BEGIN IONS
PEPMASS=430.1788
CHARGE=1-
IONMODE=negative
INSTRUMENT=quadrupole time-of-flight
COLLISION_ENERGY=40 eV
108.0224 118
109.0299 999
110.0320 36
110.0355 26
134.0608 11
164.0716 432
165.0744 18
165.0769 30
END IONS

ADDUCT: [M+HCOO]-
CANDIDATE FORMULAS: C21H24FN3O3 (+1.1 ppm), C16H24F5N3O2 (+4.5 ppm), C16H27N5O4S (+5.8 ppm), C11H28N7O6P (-8.5 ppm), C19H32NO3PS (-9.0 ppm); 75 CHNOPSFCl formulas within 10 ppm
FORMULA: C21H24FN3O3
FRAGMENTS: 164.0716 C9H10NO2-; 109.0299 C6H5O2-
SMILES: c1cccc2c1OC(CNC(=O)NC1CCN(c3ccc(F)cc3)CC1)CO2
NAME: 1-[(2,3-dihydro-1,4-benzodioxin-2-yl)methyl]-3-[1-(4-fluorophenyl)piperidin-4-yl]urea
